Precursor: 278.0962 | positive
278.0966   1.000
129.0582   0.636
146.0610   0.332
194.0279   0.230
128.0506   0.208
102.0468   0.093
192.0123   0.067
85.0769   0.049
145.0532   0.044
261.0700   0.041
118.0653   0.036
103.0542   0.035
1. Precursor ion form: [M+H]+
2. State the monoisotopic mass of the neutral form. 277.0885
3. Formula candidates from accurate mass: C13H12F5N (-0.2 ppm), C21H11N (-0.8 ppm), C13H15N3O2S (+1.5 ppm), C10H14ClF2N5 (-6.0 ppm); 30 CHNOPSFCl formulas within 10 ppm
4. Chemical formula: C13H15N3O2S
5. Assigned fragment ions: 194.0279 C9H8NO2S+, 129.0582 C9H7N+, 128.0506 C9H6N+
6. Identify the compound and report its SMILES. NC1CCN(S(=O)(=O)c2cccc3cnccc23)C1
7. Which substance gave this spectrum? 1-(isoquinoline-5-sulfonyl)pyrrolidin-3-amine
8. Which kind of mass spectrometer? Bruker timsTOF Pro 2
9. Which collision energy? stepped 20/40/60 eV
10. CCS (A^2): 163.0
